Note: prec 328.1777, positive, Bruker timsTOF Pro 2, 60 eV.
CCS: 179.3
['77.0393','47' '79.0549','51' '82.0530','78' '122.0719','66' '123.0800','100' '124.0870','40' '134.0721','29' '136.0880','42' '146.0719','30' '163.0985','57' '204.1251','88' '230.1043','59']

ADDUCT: [M+H]+
CANDIDATE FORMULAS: C9H23ClFN9O (+1.9 ppm), C17H21N5O2 (+2.7 ppm), C12H21F4N5O (+6.7 ppm), C14H31ClNO3P (-7.9 ppm), C15H31Cl2NO2 (-8.4 ppm); 30 CHNOPSFCl formulas within 10 ppm
FORMULA: C17H21N5O2
PRECURSOR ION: C17H22N5O2+
SMILES: Cc1cc(-n2nc(C)cc2NC(=O)C2CC3CCC2O3)nc(C)n1
